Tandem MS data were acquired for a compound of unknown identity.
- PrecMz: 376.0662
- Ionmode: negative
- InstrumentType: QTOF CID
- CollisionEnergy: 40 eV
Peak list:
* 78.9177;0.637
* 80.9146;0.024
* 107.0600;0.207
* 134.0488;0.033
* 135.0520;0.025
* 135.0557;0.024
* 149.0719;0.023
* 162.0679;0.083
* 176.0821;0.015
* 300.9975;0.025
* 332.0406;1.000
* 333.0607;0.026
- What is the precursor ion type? [M-H]-
- What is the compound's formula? C17H20BrN3O2
- Translate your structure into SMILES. Brc1ccc(CN(C)C(=O)c2n[nH]c3c2CC(C)OC3C)cc1
